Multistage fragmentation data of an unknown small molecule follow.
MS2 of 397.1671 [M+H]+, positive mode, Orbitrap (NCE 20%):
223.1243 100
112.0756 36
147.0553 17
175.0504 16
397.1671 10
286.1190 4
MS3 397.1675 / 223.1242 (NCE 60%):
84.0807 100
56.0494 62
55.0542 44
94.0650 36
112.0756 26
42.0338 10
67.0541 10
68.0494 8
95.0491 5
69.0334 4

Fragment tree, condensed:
C21H22FN4O3+, minus C9H6N2O2 gives C12H16FN2O+
{"formula": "C21H21FN4O3", "smiles": "O=C(Nc1cccc(F)c1)C1CCN(C(=O)Cn2c(=O)[nH]c3ccccc32)CC1"}
